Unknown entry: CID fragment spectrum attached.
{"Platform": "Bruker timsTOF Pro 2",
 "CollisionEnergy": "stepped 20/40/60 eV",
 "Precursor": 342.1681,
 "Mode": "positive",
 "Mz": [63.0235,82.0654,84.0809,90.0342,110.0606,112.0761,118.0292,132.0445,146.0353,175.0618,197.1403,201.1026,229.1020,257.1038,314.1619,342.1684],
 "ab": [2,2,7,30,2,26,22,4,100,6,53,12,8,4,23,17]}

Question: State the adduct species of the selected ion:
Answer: [M+H]+
Question: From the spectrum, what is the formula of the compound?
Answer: C16H19N7O2
Question: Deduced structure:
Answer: CN(C)c1noc(C2CCN(C(=O)c3cccc4nn[nH]c34)CC2)n1
